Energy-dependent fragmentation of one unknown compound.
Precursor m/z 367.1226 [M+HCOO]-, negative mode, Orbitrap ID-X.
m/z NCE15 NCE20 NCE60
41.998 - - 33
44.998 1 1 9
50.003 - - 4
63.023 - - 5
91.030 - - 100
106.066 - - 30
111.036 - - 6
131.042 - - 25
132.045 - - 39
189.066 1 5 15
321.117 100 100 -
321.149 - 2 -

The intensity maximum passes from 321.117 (C15H15F2N4O2-) at low energy to 91.030 (C5H3N2-) at high energy.
Formula: C15H16F2N4O2
Smiles: CNC(=O)c1ccc(C)c(NC(=O)c2cn(C)nc2C(F)F)c1
Name: 3-(difluoromethyl)-1-methyl-N-[2-methyl-5-(methylcarbamoyl)phenyl]-1H-pyrazole-4-carboxamide
